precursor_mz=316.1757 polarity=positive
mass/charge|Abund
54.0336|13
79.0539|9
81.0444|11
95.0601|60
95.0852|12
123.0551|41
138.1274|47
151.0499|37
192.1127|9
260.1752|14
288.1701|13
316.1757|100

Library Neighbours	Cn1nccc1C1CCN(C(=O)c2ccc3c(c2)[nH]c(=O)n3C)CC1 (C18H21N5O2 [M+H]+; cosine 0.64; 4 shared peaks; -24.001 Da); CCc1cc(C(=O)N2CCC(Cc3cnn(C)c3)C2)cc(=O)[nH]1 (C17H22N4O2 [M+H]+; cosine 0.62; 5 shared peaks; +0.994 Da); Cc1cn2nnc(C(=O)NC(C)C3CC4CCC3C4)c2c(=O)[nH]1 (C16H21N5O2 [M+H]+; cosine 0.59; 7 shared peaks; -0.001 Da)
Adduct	[M+H]+
Formula	C16H21N5O2
Smiles	C1(C2CCCC2)CCCN1C(=O)c1nnn2cc(C)[nH]c(=O)c12
Instrument	Orbitrap ID-X
Collision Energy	stepped or merged NCE 15/20/60
